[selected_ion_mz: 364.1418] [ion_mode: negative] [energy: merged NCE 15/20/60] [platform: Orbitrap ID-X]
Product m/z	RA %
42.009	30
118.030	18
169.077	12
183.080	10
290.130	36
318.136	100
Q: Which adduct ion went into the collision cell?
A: [M+HCOO]-
Q: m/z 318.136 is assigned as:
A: C18H16N5O-
Q: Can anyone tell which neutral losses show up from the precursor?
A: CH2O2 (formic acid from the adduct) to 318.136
Q: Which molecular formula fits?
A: C18H17N5O
Q: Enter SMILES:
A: O(C)c1ccc(-n2nnnc2-c2c[nH]c3c(C)c(C)ccc23)cc1
